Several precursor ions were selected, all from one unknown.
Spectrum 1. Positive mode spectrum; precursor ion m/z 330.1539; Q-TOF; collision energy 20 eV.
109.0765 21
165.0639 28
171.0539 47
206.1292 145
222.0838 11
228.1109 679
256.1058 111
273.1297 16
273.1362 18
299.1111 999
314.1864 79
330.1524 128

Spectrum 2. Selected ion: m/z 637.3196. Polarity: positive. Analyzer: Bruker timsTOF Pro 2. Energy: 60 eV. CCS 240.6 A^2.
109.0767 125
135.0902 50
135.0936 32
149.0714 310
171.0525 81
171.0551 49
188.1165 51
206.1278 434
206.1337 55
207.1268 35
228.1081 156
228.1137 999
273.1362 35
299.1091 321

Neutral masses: 307.1647 from 330.1539 as [M+Na]+; 307.1652 from 637.3196 as [2M+Na]+.
{"formula": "C14H21N5O3", "fragments": "from the [M+Na]+ precursor, 299.1111 C13H16N4NaO3+; 256.1058 C12H15N3NaO2+; 228.1109 C11H15N3NaO+; 206.1292 C11H16N3O+; 171.0539 C8H8N2NaO+", "smiles": "CNC(=O)NC(=O)C(C)N(C)CC(=O)Nc1cccc(C)n1"}
